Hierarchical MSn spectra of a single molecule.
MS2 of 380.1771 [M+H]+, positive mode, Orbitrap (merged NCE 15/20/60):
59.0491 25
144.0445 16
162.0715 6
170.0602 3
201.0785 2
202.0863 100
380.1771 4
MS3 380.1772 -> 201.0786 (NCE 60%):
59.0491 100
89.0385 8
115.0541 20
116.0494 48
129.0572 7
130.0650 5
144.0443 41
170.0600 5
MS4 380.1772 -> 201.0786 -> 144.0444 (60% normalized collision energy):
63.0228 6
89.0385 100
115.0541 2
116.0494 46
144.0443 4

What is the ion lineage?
C22H23FN3O2+ -(C10H12FN2)-> C12H11NO2+ -(C3H5O)-> C9H6NO+
{"formula": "C22H22FN3O2", "smiles": "COCCn1cc(C(=O)NCCc2c[nH]c3ccc(F)cc23)c2ccccc21"}
